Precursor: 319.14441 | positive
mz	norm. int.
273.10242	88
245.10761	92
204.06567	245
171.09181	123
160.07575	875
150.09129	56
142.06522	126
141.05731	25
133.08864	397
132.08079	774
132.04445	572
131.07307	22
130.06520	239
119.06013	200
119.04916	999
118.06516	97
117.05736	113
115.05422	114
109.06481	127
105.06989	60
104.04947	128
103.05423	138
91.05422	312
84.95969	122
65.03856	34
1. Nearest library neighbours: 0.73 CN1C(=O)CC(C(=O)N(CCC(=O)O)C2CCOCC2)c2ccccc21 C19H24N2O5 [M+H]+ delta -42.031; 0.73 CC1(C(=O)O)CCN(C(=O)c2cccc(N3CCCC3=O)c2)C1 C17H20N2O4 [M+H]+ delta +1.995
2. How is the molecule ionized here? [M+H]+
3. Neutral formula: C20H18N2O2
4. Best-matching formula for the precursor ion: C20H19N2O2+
5. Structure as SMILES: Cc1ccc(-c2cc(C(=O)N3CCCc4ccccc43)no2)cc1
6. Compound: 1-{[5-(4-methylphenyl)-3-isoxazolyl]carbonyl}-1,2,3,4-tetrahydroquinoline
7. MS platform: Orbitrap ID-X
8. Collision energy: 60% (normalized)
